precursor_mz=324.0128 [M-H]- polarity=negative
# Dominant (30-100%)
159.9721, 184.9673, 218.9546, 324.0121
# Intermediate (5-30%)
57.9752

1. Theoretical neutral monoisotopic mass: 325.0207
2. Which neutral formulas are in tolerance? C6H17Cl2N5O2S2 (0.0 ppm), C11H9FN5O2PS (+0.7 ppm), C14H13Cl2N3S (-2.0 ppm), C17H8FNO3S (-2.5 ppm), C14H10Cl2FN3O (+4.9 ppm); 43 CHNOPSFCl formulas within 5 ppm
3. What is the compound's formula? C14H13Cl2N3S
4. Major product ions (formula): 218.9546 C7H5Cl2N2S-, 159.9721 C6H4Cl2N-, 57.9752 CNS-
5. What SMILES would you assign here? S=C(NCCc1ccccn1)Nc1ccc(Cl)c(Cl)c1
6. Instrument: Orbitrap ID-X
7. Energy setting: stepped or merged NCE 15/20/30/60
